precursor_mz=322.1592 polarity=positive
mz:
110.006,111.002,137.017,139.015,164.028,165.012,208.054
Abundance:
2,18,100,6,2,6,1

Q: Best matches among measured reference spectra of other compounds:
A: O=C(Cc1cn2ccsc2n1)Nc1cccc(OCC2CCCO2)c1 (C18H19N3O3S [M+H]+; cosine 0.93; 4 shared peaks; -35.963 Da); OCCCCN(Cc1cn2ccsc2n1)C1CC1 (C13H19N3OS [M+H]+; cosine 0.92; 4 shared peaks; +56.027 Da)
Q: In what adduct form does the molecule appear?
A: [M+H]+
Q: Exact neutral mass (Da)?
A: 321.1511
Q: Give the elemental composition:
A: C16H23N3O2S
Q: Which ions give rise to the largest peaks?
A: 165.012 C7H5N2OS+; 137.017 C6H5N2S+
Q: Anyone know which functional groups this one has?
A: amide; imidazole; thiazole
Q: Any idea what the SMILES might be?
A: CC1CCCCC1OCCNC(=O)Cc1cn2ccsc2n1
Q: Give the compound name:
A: 2-{imidazo[2,1-b][1,3]thiazol-6-yl}-N-{2-[(2-methylcyclohexyl)oxy]ethyl}acetamide
Q: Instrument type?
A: Bruker timsTOF Pro 2
Q: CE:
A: 60 eV
Q: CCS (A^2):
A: 185.0
